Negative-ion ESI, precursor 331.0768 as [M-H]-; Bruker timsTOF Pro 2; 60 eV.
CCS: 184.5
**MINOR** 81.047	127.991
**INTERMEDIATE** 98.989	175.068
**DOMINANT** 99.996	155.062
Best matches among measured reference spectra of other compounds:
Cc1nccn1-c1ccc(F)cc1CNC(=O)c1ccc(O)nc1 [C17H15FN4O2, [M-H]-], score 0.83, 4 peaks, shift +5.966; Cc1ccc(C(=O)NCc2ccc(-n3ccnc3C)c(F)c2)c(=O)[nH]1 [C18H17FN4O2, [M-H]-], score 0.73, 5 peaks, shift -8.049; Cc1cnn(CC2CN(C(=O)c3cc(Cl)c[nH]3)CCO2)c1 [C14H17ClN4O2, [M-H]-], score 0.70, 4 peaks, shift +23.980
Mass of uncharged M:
332.0840
Candidate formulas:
C16H14ClFN4O (+0.2 ppm), C10H15F3N2O7 (+2.8 ppm), C10H18F2N2O6S (-3.9 ppm), C12H20F3O3PS (+5.4 ppm), C7H15F3N8S2 (+8.3 ppm); 89 CHNOPSFCl formulas within 10 ppm
Which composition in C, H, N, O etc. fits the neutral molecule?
C16H14ClFN4O
What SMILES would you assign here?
Cc1nccn1-c1ccc(CNC(=O)c2cc(Cl)c[nH]2)cc1F
